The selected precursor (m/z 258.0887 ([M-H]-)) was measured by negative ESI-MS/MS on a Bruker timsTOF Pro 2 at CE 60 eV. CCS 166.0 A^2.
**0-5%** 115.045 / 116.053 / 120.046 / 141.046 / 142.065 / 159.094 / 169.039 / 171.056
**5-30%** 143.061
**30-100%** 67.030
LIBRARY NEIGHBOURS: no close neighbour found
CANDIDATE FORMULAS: C13H13N3O3 (+1.1 ppm), C8H16F3N3OS (-2.5 ppm), C7H18ClN3O5 (+9.6 ppm); 21 CHNOPSFCl formulas within 10 ppm
FORMULA: C13H13N3O3
SMILES: CC(NC(=O)c1cccc(-n2cccn2)c1)C(=O)O
NAME: (2R)-2-{[3-(1H-pyrazol-1-yl)phenyl]formamido}propanoic acid
